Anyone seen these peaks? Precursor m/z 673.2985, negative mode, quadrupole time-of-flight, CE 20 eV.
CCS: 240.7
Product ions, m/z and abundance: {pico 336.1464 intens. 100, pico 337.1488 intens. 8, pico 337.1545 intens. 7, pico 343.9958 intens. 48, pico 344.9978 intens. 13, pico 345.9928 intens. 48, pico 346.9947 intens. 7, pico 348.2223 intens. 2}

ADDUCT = [2M-H]-
FORMULA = C18H19N5O2
PRECURSOR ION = C36H37N10O4-
